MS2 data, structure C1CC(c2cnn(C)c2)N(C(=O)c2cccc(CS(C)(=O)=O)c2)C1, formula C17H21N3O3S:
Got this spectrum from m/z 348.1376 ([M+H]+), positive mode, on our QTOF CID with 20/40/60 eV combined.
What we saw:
90.047 35 = C7H6+, 118.042 55 = C6H4N3+,
135.092 17 = C8H11N2+, 197.027 100 = C9H9O3S+,
199.087 12, 240.113 9 = C14H14N3O+,
266.085 28 = C13H16NO3S+, 348.138 69 = C17H22N3O3S+
